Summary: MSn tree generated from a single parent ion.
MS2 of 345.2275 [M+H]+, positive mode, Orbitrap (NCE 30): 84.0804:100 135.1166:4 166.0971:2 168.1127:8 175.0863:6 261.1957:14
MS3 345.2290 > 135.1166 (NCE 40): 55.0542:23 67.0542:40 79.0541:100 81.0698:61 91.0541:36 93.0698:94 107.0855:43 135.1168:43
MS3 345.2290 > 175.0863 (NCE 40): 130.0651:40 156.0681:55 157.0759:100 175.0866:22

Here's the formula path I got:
C19H29N4O2+ -(C9H14N4O2)-> C10H15+
C19H29N4O2+ -(C9H18N2O)-> C10H11N2O+
What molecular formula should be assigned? C19H28N4O2. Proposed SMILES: C1CCC(c2nc(C)no2)N(C(=O)NC2CC3CC2C2CCCC32)C1.
